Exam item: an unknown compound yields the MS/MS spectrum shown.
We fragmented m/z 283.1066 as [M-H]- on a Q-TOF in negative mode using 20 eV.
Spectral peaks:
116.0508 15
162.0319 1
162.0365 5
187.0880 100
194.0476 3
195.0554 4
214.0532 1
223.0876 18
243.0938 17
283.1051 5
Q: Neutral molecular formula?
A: C14H15F3N2O
Q: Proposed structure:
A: CCN(CCC(F)(F)F)C(=O)c1cc2ccccc2[nH]1
